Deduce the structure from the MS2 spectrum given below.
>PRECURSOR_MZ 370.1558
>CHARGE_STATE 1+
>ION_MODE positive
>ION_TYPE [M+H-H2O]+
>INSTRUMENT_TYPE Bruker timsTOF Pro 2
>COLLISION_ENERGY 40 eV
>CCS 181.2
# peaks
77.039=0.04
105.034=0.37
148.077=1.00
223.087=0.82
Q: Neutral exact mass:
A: 387.1583
Q: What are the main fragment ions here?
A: 223.087 C14H11N2O+, 148.077 C9H10NO+, 105.034 C7H5O+, 77.039 C6H5+
Q: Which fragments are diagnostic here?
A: 105.034 = benzoyl; 77.039 = phenyl
Q: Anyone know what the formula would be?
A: C23H21N3O3
Q: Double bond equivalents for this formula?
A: 15
Q: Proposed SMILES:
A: O=C(NCCNC(=O)c1ccccc1NC(=O)c1ccccc1)c1ccccc1
